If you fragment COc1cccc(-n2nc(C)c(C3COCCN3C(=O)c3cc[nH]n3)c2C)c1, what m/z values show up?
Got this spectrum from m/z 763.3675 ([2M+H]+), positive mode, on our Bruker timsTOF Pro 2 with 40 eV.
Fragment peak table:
180.0754 0.03 C8H10N3O2+
180.0795 0.09 C13H10N+
203.1187 0.10 C12H15N2O+
382.1869 1.00 C20H24N5O3+
CCS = 273.8
